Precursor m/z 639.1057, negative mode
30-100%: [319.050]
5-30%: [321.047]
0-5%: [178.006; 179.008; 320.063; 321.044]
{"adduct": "[2M-H]-", "neutral_mass": "320.0564", "formula": "C15H13ClN2O4", "fragments": "179.008 C7H3N2O4-", "groups": "carboxylic acid, amide, benzene ring, pyrrolidine, aryl chloride", "smiles": "n1oc(-c2cccc(Cl)c2)cc1C(=O)N1CCC(C(=O)O)C1", "instrument": "Bruker timsTOF Pro 2", "collision_energy": "20 eV", "ccs": "236.0"}
